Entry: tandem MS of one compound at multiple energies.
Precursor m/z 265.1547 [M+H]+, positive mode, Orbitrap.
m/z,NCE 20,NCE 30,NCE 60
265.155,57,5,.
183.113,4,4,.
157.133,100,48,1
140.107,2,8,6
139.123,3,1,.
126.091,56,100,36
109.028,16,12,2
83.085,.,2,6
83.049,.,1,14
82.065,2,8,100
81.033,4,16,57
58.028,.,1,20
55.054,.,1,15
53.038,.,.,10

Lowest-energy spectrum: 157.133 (C8H17N2O+) on top. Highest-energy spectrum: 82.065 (C5H8N+) on top.
{"formula": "C14H20N2O3", "smiles": "CNC(=O)CC1CCN(C(=O)Cc2ccoc2)CC1"}
